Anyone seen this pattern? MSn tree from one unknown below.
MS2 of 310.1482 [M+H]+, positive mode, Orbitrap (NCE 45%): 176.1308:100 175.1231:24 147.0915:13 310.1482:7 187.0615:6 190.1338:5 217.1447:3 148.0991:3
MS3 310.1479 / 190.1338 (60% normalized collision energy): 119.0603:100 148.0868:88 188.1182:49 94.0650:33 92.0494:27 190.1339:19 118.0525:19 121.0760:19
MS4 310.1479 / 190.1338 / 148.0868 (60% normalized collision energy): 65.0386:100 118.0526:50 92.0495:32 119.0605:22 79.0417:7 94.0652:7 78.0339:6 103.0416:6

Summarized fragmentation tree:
C14H18F2N5O+, minus C3H2F2N2O gives C11H16N3+, minus C3H6 gives C8H10N3+
1. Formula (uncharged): C14H17F2N5O
2. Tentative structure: Cc1cc(CNc2nnc(C(F)F)o2)cc(N2CCCC2)n1
